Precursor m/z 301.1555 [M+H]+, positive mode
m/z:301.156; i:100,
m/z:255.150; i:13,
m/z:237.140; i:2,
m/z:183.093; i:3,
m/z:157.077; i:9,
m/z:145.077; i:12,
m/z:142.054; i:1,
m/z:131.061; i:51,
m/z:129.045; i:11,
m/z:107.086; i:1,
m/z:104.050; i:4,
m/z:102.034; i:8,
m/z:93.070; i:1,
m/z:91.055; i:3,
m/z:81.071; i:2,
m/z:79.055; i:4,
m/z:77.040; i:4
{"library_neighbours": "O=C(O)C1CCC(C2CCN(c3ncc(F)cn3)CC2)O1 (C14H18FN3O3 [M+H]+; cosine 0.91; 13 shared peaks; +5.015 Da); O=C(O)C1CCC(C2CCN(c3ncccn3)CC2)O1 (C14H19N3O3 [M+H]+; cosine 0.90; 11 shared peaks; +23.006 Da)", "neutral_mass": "300.1474", "formula": "C17H20N2O3", "precursor_ion": "C17H21N2O3+", "fragments": "255.150 C16H19N2O+; 157.077 C10H9N2+; 145.077 C9H9N2+; 131.061 C8H7N2+; 129.045 C8H5N2+", "neutral_losses": "CH2O2 (formic acid (or H2O + CO)) to 255.150", "groups": "carboxylic acid; aniline nitrogen; nitrile; benzene ring; piperidine", "smiles": "N#Cc1ccc(N2CCC(C3CCC(C(=O)O)O3)CC2)cc1", "instrument": "Bruker timsTOF Pro 2", "collision_energy": "stepped 20/40/60 eV", "ccs": "170.2"}
